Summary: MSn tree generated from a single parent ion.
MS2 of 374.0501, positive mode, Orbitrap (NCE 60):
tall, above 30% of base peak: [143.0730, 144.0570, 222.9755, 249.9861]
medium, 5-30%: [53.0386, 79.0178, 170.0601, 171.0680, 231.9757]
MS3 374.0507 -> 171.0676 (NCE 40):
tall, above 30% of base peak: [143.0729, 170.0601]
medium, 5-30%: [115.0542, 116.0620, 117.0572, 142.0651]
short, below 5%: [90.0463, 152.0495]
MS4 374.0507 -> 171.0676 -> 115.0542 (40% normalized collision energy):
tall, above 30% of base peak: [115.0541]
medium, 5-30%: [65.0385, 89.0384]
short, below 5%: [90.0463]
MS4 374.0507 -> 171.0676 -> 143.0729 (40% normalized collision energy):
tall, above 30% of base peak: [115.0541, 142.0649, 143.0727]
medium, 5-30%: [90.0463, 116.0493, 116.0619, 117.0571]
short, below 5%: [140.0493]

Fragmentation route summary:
C17H17BrN3O2+ -(C6H8BrN2O)-> C11H9NO+ -(CO)-> C10H9N+
{"adduct": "[M+H]+", "formula": "C17H16BrN3O2", "smiles": "c1(Cn2nc(C)cc2C)ccc(C(=O)Nc2cccc(Br)c2)o1"}
